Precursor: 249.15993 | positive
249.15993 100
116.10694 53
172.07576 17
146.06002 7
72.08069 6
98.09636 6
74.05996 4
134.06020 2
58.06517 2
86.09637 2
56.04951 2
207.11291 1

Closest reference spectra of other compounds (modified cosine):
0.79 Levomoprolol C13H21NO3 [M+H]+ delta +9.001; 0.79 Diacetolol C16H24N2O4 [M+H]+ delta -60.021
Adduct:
[M+H]+
Chemical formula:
C14H20N2O2
Determine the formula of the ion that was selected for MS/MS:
C14H21N2O2+
State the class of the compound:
Indoles and derivatives / Indoles
Can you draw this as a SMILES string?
CC(C)NCC(O)COc1cccc2[nH]ccc12
Any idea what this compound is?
pindolol
Instrument:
Orbitrap ID-X
Which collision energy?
NCE 20
